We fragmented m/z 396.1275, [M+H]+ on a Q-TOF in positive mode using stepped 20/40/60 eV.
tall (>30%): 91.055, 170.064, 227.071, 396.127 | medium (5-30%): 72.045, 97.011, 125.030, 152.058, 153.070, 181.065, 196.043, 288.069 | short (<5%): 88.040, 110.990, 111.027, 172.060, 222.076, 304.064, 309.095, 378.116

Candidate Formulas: C18H20F2N3O3P (-2.1 ppm), C22H21NO4S (+2.8 ppm), C10H27FN5O4PS2 (-6.0 ppm), C14H20F3N5O3S (-9.3 ppm); 147 CHNOPSFCl formulas within 10 ppm
Formula: C22H21NO4S
Fragments: 227.071 C14H11O3+; 170.064 C8H12NOS+; 91.055 C7H7+
Smiles: O=C(c1cc(OCc2ccccc2)ccc1O)N1CCOC(c2ccsc2)C1
